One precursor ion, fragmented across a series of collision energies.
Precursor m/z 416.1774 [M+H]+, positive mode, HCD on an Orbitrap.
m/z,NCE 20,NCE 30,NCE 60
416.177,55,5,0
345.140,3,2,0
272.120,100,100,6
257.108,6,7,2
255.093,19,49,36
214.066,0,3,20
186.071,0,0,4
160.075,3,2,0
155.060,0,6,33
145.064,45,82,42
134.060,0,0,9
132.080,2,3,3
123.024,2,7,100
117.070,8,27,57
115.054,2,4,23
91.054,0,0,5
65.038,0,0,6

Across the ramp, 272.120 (C15H15FN3O+) is the base peak at the low end and 123.024 (C7H4FO+) at the high end.
Peak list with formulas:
272.120 C15H15FN3O+, 255.093 C15H12FN2O+, 214.066 C13H9FNO+, 155.060 C10H7N2+, 145.064 C10H9O+, 123.024 C7H4FO+, 117.070 C9H9+, 115.054 C9H7+
Provide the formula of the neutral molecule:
C25H22FN3O2
Deduced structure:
CC(=NNC(=O)C1CC1c1ccccc1)c1cccc(NC(=O)c2ccccc2F)c1
